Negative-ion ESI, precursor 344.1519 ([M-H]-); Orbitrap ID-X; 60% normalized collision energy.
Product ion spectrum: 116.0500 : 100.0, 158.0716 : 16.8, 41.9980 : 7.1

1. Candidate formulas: C20H19N5O (+0.6 ppm), C20H27NS2 (+2.0 ppm), C10H25FN5O5P (+4.2 ppm), C19H24ClN3O (-4.7 ppm); 25 CHNOPSFCl formulas within 5 ppm
2. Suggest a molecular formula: C20H19N5O
3. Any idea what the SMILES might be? Cn1nccc1-c1ccc(CNC(=O)Cn2ccc3ccccc32)cn1
